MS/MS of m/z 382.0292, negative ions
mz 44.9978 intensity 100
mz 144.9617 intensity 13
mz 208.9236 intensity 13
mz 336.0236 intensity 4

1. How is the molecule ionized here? [M+HCOO]-
2. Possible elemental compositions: C8H14ClF2N3O5S (-0.2 ppm), C12H8F5N3OS (+0.5 ppm), C13H17Cl2NO3S (+1.1 ppm), C17H8FN3O2S (-3.3 ppm); 56 CHNOPSFCl formulas within 5 ppm
3. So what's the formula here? C13H17Cl2NO3S
4. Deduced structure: CC(C)(C)NC(=O)CCS(=O)(=O)c1cc(Cl)ccc1Cl
5. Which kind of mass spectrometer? Orbitrap ID-X, MSn scans merged into one pseudo-MS2
6. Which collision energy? merged NCE 15/20/40/60
